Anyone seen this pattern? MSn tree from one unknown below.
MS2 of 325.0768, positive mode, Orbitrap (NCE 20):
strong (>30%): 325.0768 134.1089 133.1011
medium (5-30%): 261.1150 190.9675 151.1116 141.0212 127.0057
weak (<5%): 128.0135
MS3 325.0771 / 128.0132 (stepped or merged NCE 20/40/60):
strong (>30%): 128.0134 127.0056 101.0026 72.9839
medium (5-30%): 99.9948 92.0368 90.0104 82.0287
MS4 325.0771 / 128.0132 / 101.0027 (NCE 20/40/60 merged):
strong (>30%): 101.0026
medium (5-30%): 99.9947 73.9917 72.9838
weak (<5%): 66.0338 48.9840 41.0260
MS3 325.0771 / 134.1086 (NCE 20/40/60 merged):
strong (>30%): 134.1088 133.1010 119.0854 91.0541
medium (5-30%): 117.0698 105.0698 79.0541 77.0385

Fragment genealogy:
C15H18ClN2O2S+, minus C5H4ClN2O2S gives C10H14+
1. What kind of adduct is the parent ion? [M+H]+
2. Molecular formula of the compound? C15H17ClN2O2S
3. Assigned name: N-(5-chloro-2-pyridinyl)-2,3,5,6-tetramethylbenzenesulfonamide
4. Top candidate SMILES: Cc1cc(C)c(C)c(S(=O)(=O)Nc2ccc(Cl)cn2)c1C
